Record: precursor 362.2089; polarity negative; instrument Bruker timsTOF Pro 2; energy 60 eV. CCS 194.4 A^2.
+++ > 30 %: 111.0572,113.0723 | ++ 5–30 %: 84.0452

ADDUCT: [M+HCOO]-
FORMULA: C18H27N3O2
PRECURSOR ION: C19H28N3O4-
FRAGMENTS: 113.0723 C5H9N2O-, 111.0572 C5H7N2O-, 84.0452 C4H6NO-
SMILES: CCC(CC)C(NC(=O)NCC1CCC(=O)N1)c1ccccc1
